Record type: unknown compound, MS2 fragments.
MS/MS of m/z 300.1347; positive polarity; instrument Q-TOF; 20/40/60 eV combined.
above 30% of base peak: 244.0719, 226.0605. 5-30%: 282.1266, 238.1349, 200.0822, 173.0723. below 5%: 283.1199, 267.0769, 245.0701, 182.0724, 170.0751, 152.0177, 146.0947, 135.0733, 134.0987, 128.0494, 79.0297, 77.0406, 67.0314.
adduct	[M+H]+
neutral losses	H2O (water) to 282.1266; C4H8 (butene) to 244.0719
formula	C16H17N3O3
smiles	CC(C)(C)c1ccc(NC(=O)c2cnc(C(=O)O)cn2)cc1
name	5-[(4-tert-butylphenyl)carbamoyl]pyrazine-2-carboxylic acid
